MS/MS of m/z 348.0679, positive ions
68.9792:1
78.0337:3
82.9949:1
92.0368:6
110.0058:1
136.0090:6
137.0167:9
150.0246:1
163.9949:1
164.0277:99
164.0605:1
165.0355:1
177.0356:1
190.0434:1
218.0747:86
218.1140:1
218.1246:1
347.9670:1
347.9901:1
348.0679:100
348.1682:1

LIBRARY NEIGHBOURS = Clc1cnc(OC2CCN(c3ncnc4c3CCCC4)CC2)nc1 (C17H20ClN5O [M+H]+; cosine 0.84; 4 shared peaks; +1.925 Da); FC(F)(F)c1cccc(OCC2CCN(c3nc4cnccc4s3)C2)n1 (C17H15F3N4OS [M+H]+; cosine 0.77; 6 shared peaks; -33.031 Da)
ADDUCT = [M+H]+
FORMULA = C15H14ClN5OS
FRAGMENTS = 218.0747 C11H12N3S+, 164.0277 C7H6N3S+, 137.0167 C6H5N2S+, 136.0090 C6H4N2S+, 92.0368 C5H4N2+, 78.0337 C5H4N+
RDBE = 11
SMILES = Clc1cnc(OC2CCN(c3nc4cnccc4s3)CC2)nc1
INSTRUMENT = Orbitrap ID-X, MSn scans merged into one pseudo-MS2
COLLISION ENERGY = stepped or merged NCE 20/40/45/60
